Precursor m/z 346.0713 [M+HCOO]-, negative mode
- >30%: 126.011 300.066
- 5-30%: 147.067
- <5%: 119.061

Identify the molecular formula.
C14H12ClN5O
Key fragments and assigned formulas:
300.066 C14H11ClN5O-, 147.067 C7H7N4-, 126.011 C6H5ClN-
Structure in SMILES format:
Cn1nnc2cc(NC(=O)Nc3ccc(Cl)cc3)ccc21
Exam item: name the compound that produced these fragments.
N-(4-chlorophenyl)-N'-(1-methyl-1H-1,2,3-benzotriazol-5-yl)urea
MS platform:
Orbitrap ID-X
CE:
NCE 20%
